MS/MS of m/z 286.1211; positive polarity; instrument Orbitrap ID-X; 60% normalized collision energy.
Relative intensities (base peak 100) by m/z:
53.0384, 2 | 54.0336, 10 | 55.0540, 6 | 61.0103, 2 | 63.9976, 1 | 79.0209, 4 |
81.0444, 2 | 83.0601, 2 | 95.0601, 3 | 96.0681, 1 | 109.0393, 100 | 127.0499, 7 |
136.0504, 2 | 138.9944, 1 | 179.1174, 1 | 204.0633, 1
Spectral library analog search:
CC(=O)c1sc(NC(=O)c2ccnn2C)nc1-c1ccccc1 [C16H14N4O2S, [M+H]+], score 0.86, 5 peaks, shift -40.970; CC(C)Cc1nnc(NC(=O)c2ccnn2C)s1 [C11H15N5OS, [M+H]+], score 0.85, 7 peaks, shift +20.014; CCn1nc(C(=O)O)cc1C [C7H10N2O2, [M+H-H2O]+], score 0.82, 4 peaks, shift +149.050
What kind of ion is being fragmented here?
[M+H]+
Molecular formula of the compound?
C12H19N3O3S
Calculated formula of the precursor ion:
C12H20N3O3S+
Candidate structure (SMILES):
CCCN(C(=O)c1ccnn1C)C1CCS(=O)(=O)C1
